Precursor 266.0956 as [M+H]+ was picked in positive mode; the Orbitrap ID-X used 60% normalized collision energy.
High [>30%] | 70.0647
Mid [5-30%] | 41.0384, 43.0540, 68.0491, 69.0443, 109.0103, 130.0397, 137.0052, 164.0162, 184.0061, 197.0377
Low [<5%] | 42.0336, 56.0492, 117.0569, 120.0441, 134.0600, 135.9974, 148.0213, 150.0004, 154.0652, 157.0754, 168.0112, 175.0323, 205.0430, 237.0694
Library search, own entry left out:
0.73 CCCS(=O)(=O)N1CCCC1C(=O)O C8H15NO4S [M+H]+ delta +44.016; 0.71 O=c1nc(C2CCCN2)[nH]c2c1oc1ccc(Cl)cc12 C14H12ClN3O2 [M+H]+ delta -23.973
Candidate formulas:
C12H15N3O2S (-0.7 ppm), C6H14F3N3O5 (-0.9 ppm), C10H17FNO4P (+1.5 ppm), C20H11N (-3.1 ppm), C9H13F2N3O4 (+3.4 ppm); 11 CHNOPSFCl formulas within 5 ppm
Empirical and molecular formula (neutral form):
C12H15N3O2S
Which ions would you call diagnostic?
70.0647 = pyrrolinium (proline/pyrrolidine immonium)
Structure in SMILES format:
CN(C1=NS(=O)(=O)c2ccccc21)C1CCNC1
